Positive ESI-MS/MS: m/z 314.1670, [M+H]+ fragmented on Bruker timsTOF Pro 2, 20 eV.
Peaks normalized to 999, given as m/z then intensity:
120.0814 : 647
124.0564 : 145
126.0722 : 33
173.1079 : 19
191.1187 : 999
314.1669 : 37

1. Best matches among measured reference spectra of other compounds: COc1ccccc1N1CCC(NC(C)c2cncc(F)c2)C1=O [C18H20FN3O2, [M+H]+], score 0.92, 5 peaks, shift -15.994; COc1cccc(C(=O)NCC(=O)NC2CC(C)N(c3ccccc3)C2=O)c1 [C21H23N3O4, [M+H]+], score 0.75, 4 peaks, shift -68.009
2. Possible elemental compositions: C12H28ClN3O2S (+2.1 ppm), C18H20FN3O (+2.2 ppm), C13H29ClNO3P (+7.6 ppm); 27 CHNOPSFCl formulas within 10 ppm
3. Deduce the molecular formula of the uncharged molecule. C18H20FN3O
4. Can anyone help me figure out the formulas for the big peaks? 191.1187 C11H15N2O+; 126.0722 C7H9FN+; 124.0564 C7H7FN+
5. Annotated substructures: lactam, secondary amine, benzene ring, pyridine, aryl fluoride
6. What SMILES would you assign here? c1cccc(N2C(=O)C(NC(C)c3cncc(F)c3)CC2C)c1
7. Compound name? 3-{[1-(5-fluoropyridin-3-yl)ethyl]amino}-5-methyl-1-phenylpyrrolidin-2-one
